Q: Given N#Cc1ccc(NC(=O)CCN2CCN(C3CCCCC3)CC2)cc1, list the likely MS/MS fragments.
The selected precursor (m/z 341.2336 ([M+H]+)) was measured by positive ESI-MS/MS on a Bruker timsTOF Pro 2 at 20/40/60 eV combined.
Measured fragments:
strong (>30%): 341.2344 [C20H29N4O+] 181.1705 [C11H21N2+] 99.0918 [C5H11N2+]
medium (5-30%): 70.0654 [C4H8N+] 124.1125 [C8H14N+] 138.1281 [C9H16N+]
weak (<5%): 83.0859 [C6H11+] 84.0683 [C4H8N2+] 169.1703 [C10H21N2+] 98.0838 [C5H10N2+]
Ion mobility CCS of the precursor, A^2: 197.3
